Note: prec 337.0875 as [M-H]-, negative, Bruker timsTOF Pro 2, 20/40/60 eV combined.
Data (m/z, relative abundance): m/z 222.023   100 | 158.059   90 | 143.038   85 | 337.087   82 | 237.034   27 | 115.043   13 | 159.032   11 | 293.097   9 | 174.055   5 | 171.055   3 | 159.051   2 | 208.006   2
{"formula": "C15H18N2O5S", "smiles": "c1(S(=O)(=O)NC(C(=O)O)C(C)C)ccc(OC)c2cccnc12"}
